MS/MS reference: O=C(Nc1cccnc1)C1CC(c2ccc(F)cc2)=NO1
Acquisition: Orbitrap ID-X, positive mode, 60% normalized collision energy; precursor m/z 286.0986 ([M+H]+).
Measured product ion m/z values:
moz = [55.0177,68.0492,95.0601,96.0440,113.0394,121.0394,121.0757,123.0550,146.0398,149.0706,164.0504];
relInt = [4,3,100,37,2,7,3,7,3,59,2];
ion = ["C3H3O+","","C5H7N2+","","","C6H5N2O+","C7H9N2+","C6H7N2O+","C9H5FN+","C8H9N2O+","C9H7FNO+"]
